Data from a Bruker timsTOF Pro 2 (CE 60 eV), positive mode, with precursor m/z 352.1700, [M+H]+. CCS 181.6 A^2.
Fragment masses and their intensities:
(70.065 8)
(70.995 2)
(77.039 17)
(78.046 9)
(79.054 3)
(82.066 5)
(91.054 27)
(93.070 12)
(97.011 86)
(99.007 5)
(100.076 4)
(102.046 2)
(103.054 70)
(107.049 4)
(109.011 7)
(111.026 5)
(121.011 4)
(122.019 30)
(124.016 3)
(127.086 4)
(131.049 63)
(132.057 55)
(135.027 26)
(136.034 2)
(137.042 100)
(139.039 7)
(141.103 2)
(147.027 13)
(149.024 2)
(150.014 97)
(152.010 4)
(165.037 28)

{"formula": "C17H25N3O3S", "smiles": "C1C(C(=O)N2CCOC(CN(C)CC(N)=O)C2)C1c1sccc1C"}
